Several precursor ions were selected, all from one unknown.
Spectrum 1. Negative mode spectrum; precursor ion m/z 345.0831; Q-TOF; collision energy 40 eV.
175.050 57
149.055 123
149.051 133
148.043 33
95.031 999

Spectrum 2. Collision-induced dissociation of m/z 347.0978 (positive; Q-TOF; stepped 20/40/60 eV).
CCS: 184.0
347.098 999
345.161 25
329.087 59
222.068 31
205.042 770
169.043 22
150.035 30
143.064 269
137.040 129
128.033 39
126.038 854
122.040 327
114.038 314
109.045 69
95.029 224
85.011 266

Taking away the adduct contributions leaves 346.0904 from 345.0831 as [M-H]-, 346.0905 from 347.0978 as [M+H]+.
{"formula": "C16H15FN4O2S", "fragments": "from the [M-H]- precursor, 95.031 C6H4F-", "smiles": "Cc1nc(CCNC(=O)c2nn(-c3ccc(F)cc3)cc2O)cs1", "name": "1-(4-fluorophenyl)-4-hydroxy-N-[2-(2-methyl-1,3-thiazol-4-yl)ethyl]-1H-pyrazole-3-carboxamide"}
